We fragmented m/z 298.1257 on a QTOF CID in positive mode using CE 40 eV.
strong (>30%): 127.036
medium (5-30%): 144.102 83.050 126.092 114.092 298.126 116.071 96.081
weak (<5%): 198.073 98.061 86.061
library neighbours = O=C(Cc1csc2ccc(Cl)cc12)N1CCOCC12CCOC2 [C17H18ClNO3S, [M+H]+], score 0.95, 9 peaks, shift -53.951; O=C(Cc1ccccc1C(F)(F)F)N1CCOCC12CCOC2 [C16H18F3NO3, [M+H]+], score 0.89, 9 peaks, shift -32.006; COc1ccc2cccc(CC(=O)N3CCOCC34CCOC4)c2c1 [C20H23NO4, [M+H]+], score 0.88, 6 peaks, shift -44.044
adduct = [M+H]+
neutral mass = 297.1176
formula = C15H17F2NO3
fragments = 144.102 C7H14NO2+, 127.036 C7H5F2+, 83.050 C5H7O+
smiles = O=C(Cc1cc(F)ccc1F)N1CCOCC12CCOC2
name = 2-(2,5-difluorophenyl)-1-{2,9-dioxa-6-azaspiro[4.5]decan-6-yl}ethan-1-one
